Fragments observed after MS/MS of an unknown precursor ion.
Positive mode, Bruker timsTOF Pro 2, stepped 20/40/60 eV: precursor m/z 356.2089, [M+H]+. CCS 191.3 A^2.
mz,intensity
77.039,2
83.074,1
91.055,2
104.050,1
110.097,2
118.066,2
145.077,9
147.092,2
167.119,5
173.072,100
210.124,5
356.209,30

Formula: C19H25N5O2
Smiles: Cc1c(C)ccc2c(C(=O)NC3(C)CCN(C4CCNC4=O)C3)cnn12
